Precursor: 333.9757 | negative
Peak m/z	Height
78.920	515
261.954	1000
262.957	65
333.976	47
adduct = [M-H]-
formula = C11H14BrNO4S
fragments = 261.954 C8H9BrNO2S-; 78.920 Br-
smiles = Cc1cc(Br)cc(S(=O)(=O)N(C)CCC(=O)O)c1
name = 3-(N-methyl-3-bromo-5-methylbenzenesulfonamido)propanoic acid
instrument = Bruker timsTOF Pro 2
collision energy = 20/40/60 eV combined
ccs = 163.6
